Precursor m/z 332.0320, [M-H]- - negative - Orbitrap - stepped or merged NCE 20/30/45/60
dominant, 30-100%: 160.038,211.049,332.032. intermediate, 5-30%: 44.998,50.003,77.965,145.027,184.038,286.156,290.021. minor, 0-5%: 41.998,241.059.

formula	C12H10F3N3O3S
fragments	290.021 C10H7F3N3O2S-, 211.049 C10H6F3N2-, 145.027 C7H4F3-, 77.965 NO2S-, 50.003 C3N-, 41.998 CNO-
diagnostic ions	41.998 = cyanate
groups	amide, sulfonamide, benzene ring, pyrazole, trifluoromethyl
smiles	CC(=O)NS(=O)(=O)c1cnn(-c2cccc(C(F)(F)F)c2)c1
name	N-({1-[3-(trifluoromethyl)phenyl]-1H-pyrazol-4-yl}sulfonyl)acetamide
